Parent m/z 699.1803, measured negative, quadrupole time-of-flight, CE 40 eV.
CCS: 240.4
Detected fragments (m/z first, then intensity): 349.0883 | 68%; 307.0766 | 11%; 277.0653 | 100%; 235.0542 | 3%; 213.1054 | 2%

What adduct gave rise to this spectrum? [2M-H]-. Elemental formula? C16H18N2O5S. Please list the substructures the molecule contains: carboxylic acid; amide; sulfonamide; benzene ring. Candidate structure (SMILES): CC(=O)Nc1ccc(S(=O)(=O)N(C)CCC(=O)O)c2ccccc12.
